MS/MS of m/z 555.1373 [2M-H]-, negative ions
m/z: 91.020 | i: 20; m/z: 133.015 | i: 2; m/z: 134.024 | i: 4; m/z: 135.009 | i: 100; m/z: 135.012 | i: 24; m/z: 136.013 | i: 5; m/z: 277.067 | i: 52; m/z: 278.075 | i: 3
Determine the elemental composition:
C13H14N2O3S
Main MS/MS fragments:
135.009 C7H3O3-, 134.024 C7H4NO2-, 91.020 C6H3O-
SMILES:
Cc1nc(C)c(CNC(=O)c2c(O)cccc2O)s1
Instrument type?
Bruker timsTOF Pro 2
Collision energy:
60 eV
CCS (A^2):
222.3
